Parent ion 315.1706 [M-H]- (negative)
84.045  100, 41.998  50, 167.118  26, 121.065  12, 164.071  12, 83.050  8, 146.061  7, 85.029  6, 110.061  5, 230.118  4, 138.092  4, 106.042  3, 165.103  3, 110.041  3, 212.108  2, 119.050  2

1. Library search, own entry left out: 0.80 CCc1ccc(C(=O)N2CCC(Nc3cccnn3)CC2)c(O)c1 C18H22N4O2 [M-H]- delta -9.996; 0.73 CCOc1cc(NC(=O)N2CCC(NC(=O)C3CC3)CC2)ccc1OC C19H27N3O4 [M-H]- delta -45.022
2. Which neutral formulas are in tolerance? C12H25N6O2P (+0.7 ppm), C13H24F4N2O2 (+1.5 ppm), C18H24N2O3 (-2.6 ppm), C18H27ClF2 (+3.0 ppm), C10H26ClFN6O2 (-3.5 ppm); 13 CHNOPSFCl formulas within 5 ppm
3. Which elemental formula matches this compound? C18H24N2O3
4. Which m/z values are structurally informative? 41.998 = cyanate
5. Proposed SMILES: c1(CC)ccc(O)c(C(=O)N2CCC(NC(=O)C3CC3)CC2)c1
6. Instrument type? Orbitrap ID-X
7. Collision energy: NCE 60%
